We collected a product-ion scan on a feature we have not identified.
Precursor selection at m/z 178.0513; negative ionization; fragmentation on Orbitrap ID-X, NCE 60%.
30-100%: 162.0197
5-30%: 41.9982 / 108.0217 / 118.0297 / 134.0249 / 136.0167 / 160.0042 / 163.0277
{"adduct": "[M-H]-", "formula": "C9H9NO3", "smiles": "CC1NC(=O)c2cc(O)cc(O)c21"}
